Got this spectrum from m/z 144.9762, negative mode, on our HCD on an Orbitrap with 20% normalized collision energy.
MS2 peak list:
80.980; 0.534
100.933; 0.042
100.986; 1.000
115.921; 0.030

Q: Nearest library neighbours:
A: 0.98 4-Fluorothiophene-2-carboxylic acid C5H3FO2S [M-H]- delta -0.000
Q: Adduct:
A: [M-H]-
Q: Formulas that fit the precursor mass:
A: C5H3FO2S (-2.1 ppm)
Q: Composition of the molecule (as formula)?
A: C5H3FO2S
Q: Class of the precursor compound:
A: Organoheterocyclic compounds > Thiophenes > Thiophene carboxylic acids and derivatives
Q: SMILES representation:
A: O=C(O)c1ccc(F)s1
Q: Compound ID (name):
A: 5-fluorothiophene-2-carboxylic acid
